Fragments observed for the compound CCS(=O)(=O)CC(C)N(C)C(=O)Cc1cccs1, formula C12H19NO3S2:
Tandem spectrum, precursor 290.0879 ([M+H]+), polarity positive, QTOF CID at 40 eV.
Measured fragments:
* [72.082, 7] [C4H10N+]
* [81.001, 4] [CH5O2S+]
* [97.011, 100] [C5H5S+]
* [109.032, 10] [C3H9O2S+]
* [166.090, 13] [C6H16NO2S+]
* [196.079, 7] [C10H14NOS+]
Collision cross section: 160.8
